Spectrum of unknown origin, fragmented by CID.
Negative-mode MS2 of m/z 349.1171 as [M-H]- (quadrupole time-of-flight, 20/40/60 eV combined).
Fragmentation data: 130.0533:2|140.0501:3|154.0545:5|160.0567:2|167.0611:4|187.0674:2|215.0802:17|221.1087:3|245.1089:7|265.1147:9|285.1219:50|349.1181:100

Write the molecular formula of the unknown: C18H17F3N2O2. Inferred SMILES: O=C(O)c1cccc(CNc2ccc3c(c2)CN(CC(F)(F)F)C3)c1.
